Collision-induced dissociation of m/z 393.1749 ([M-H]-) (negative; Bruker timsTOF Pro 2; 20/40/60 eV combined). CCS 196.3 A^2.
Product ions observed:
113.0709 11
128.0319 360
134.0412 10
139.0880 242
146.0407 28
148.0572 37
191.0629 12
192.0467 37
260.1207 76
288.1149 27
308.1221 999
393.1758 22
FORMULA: C19H24F2N4O3
SMILES: CC(C)NC(=O)N1CCCC1C(=O)NC1CCN(c2c(F)cccc2F)C1=O
NAME: (2S)-N2-[1-(2,6-difluorophenyl)-2-oxopyrrolidin-3-yl]-N1-(propan-2-yl)pyrrolidine-1,2-dicarboxamide
